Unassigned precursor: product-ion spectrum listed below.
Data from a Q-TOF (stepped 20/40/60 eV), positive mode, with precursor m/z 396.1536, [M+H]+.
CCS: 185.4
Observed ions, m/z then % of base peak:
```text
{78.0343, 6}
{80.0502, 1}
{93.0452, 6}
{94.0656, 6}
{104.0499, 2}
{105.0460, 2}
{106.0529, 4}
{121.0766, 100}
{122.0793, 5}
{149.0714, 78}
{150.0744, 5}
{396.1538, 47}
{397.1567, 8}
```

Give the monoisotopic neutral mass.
395.1457
Determine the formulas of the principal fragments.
149.0714 C8H9N2O+; 121.0766 C7H9N2+; 106.0529 C6H6N2+; 93.0452 C5H5N2+; 78.0343 C5H4N+
m/z 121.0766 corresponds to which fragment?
C7H9N2+
To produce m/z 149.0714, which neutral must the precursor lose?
C11H12F3NO2
Elemental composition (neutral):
C19H20F3N3O3
Structural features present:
amide; aniline nitrogen; benzene ring; pyridine; morpholine; trifluoromethyl
Structure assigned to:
N,N-dimethyl-2-{2-[3-(trifluoromethoxy)phenyl]morpholine-4-carbonyl}pyridin-3-amine
Proposed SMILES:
CN(C)c1cccnc1C(=O)N1CCOC(c2cccc(OC(F)(F)F)c2)C1
